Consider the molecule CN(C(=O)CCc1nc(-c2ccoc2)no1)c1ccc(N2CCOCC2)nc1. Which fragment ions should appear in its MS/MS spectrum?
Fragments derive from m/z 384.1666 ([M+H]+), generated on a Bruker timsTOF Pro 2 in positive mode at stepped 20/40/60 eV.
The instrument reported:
strong (>30%): 384.168 [C19H22N5O4+] 276.135
medium (5-30%): 192.114 [C10H14N3O+] 194.130 [C10H16N3O+] 193.121 163.052 [C8H7N2O2+] 148.088 [C8H10N3+] 248.140 [C13H18N3O2+] 204.114 [C11H14N3O+] 206.130 [C11H16N3O+] 191.048
weak (<5%): 135.056 [C7H7N2O+] 162.103 [C9H12N3+] 179.106 107.062 [C6H7N2+] 150.104 [C8H12N3+]
CCS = 191.7
